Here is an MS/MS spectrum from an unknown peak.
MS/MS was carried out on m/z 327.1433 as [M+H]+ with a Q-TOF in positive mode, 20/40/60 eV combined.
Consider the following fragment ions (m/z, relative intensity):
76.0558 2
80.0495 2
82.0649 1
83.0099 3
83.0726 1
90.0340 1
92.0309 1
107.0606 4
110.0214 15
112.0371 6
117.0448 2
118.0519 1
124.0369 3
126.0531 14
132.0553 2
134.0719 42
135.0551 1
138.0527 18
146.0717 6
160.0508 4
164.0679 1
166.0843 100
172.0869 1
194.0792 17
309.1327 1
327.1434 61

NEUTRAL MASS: 326.1354
PRECURSOR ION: C15H18F3N4O+
FRAGMENTS: 194.0792 C8H11F3NO+, 166.0843 C7H11F3N+, 138.0527 C5H7F3N+, 126.0531 C4H7F3N+, 110.0214 C3H3F3N+
FORMULA: C15H17F3N4O
RDBE: 8
GROUPS: amide; tertiary amine; benzene ring; piperidine; pyrazole; trifluoromethyl
SMILES: O=C(Nc1ccc2c[nH]nc2c1)C1CCCN(CC(F)(F)F)C1
